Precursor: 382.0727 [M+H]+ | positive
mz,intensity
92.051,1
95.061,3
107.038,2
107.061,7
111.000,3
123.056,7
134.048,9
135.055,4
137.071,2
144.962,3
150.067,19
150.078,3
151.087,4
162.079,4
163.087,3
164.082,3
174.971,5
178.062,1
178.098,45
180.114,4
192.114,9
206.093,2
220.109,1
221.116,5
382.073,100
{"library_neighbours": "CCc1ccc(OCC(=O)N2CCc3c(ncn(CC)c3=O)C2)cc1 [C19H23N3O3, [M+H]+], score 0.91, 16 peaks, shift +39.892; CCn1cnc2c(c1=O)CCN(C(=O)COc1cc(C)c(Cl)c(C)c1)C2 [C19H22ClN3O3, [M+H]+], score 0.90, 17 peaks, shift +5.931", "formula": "C17H17Cl2N3O3", "smiles": "CCn1cnc2c(c1=O)CCN(C(=O)COc1cc(Cl)cc(Cl)c1)C2", "name": "7-[2-(3,5-dichlorophenoxy)acetyl]-3-ethyl-3H,4H,5H,6H,7H,8H-pyrido[3,4-d]pyrimidin-4-one", "instrument": "Bruker timsTOF Pro 2", "collision_energy": "20/40/60 eV combined", "ccs": "177.0"}
